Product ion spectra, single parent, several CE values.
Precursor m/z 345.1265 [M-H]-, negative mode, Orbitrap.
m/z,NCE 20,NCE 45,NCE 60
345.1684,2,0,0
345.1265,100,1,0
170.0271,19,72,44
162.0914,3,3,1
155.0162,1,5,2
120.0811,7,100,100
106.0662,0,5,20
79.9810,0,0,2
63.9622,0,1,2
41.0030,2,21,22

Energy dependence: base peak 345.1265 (C18H21N2O3S-) at low CE -> 120.0811 (C8H10N-) at high CE.
{"fragments": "170.0271 C7H8NO2S-; 120.0811 C8H10N-; 106.0662 C7H8N-; 41.0030 C2HO-", "formula": "C18H22N2O3S", "smiles": "Cc1ccc(S(=O)(=O)NCCC(=O)Nc2c(C)cccc2C)cc1"}
